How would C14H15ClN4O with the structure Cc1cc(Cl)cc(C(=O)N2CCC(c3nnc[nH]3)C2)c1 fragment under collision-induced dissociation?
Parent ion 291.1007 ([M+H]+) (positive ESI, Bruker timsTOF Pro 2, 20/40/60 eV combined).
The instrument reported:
89.0391   225; 99.0004   99; 125.0162   828; 153.0111   1000; 291.1009   463
CCS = 168.7
